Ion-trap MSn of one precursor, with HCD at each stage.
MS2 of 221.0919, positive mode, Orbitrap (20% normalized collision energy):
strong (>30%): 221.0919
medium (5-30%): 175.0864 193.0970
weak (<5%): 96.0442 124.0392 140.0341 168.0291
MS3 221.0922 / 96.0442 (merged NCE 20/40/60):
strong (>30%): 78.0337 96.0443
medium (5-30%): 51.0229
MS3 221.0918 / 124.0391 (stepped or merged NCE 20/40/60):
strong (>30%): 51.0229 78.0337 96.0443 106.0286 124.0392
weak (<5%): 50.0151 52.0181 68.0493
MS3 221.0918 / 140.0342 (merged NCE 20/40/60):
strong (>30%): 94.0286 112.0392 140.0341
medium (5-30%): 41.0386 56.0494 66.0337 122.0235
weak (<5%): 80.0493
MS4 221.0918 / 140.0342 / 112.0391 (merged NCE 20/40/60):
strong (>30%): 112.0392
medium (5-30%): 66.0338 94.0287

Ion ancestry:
C11H13N2O3+, minus C6H7NO2 gives C5H6NO+
C11H13N2O3+, minus C5H7NO gives C6H6NO2+
Question: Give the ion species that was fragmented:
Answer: [M+H]+
Question: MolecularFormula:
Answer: C11H12N2O3
Question: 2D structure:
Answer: O=C(O)c1cccc(C(=O)N2CCCC2)n1
